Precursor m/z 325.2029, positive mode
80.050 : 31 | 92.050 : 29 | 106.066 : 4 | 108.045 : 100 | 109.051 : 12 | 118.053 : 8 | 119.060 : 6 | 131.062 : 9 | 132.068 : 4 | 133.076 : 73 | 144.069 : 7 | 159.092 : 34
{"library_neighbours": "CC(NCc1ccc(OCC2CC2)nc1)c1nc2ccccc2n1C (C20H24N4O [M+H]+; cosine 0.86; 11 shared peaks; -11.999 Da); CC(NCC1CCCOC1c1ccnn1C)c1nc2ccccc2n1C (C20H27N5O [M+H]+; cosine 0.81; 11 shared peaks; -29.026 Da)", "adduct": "[M+H]+", "neutral_mass": "324.1950", "candidate_formulas": "C19H24N4O (+1.9 ppm), C11H28N6O3S (+3.9 ppm), C12H21FN10 (+6.6 ppm), C15H30ClFN2O2 (-7.3 ppm); 24 CHNOPSFCl formulas within 10 ppm", "formula": "C19H24N4O", "groups": "secondary amine, benzene ring, pyridine, imidazole", "smiles": "c12ccccc1n(C)c(C(C)NCc1ccc(OC(C)C)nc1)n2", "instrument": "Bruker timsTOF Pro 2", "collision_energy": "60 eV", "ccs": "173.3"}
